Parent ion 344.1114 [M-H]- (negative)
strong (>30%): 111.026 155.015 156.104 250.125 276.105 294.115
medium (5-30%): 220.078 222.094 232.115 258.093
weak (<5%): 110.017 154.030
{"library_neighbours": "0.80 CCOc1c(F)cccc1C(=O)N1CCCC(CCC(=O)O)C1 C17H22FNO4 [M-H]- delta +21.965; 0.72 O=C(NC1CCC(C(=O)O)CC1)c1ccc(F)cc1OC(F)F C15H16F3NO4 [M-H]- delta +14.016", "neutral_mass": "345.1188", "formula": "C16H18F3NO4", "precursor_ion": "C16H17F3NO4-", "fragments": "294.115 C15H17FNO4-; 276.105 C15H15FNO3-; 250.125 C14H17FNO2-; 156.104 C8H14NO2-; 111.026 C6H4FO-", "smiles": "O=C(O)CCC1CCCN(C(=O)c2ccc(F)cc2OC(F)F)C1", "name": "3-{1-[2-(difluoromethoxy)-4-fluorobenzoyl]piperidin-3-yl}propanoic acid", "instrument": "Bruker timsTOF Pro 2", "collision_energy": "40 eV", "ccs": "169.0"}
